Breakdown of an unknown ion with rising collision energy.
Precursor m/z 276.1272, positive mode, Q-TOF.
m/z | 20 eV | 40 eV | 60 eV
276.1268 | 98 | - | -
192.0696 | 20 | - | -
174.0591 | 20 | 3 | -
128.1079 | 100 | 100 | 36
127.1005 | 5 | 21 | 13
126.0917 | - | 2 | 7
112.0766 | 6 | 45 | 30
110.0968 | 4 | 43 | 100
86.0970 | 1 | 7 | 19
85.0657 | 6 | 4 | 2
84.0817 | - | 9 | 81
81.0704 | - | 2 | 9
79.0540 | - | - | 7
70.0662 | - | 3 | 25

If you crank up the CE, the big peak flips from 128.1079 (C7H14NO+) to 110.0968 (C7H12N+).
Fragmented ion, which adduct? [M+H]+
Main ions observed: 192.0696 C7H14NO3S+; 174.0591 C7H12NO2S+; 128.1079 C7H14NO+; 127.1005 C7H13NO+; 112.0766 C6H10NO+; 110.0968 C7H12N+; 86.0970 C5H12N+; 84.0817 C5H10N+
From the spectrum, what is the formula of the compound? C12H21NO4S
Structural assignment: O=C(CS(=O)(=O)C1CCOCC1)N1CCCCC1
